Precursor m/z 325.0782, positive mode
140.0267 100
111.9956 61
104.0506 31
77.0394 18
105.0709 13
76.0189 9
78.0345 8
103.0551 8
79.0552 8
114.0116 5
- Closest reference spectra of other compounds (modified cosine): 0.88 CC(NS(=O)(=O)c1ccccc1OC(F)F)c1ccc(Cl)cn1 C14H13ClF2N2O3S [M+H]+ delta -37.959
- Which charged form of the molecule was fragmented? [M+H]+
- Monoisotopic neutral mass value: 324.0699
- State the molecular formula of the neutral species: C15H17ClN2O2S
- Which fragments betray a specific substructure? 77.0394 = phenyl
- Which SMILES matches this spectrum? Cc1ccc(S(=O)(=O)NC(C)c2ccc(Cl)cn2)c(C)c1
- Title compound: N-[(1R)-1-(5-chloropyridin-2-yl)ethyl]-2,4-dimethylbenzene-1-sulfonamide
- Which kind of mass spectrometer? Bruker timsTOF Pro 2
- Which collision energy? 60 eV
- Collision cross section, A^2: 171.2
